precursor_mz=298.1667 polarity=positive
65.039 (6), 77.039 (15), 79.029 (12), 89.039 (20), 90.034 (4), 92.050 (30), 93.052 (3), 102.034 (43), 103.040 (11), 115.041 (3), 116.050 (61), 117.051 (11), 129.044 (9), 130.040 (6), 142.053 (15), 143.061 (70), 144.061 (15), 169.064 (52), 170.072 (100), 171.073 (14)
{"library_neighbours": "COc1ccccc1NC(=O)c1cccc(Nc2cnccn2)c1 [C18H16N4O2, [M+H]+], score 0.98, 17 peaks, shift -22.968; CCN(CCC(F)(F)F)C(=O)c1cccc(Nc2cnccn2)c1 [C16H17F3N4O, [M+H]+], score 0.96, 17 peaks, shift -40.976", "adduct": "[M+H]+", "formula": "C16H19N5O", "smiles": "CC1CNCCN1C(=O)c1cccc(Nc2cnccn2)c1", "instrument": "Bruker timsTOF Pro 2", "collision_energy": "60 eV", "ccs": "172.3"}
